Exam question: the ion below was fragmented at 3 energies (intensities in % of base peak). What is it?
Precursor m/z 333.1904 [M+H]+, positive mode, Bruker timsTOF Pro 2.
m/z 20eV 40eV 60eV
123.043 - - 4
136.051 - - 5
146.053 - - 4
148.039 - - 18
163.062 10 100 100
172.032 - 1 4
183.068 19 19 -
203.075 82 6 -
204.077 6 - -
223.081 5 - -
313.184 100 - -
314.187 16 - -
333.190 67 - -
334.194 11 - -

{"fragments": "313.184 C15H23F2N4O+, 203.075 C7H9F2N4O+, 183.068 C7H8FN4O+", "formula": "C15H23F3N4O", "name": "1-(1-cyclohexylethyl)-1-methyl-3-[1-methyl-3-(trifluoromethyl)-1H-pyrazol-4-yl]urea", "smiles": "CC(C1CCCCC1)N(C)C(=O)Nc1cn(C)nc1C(F)(F)F"}
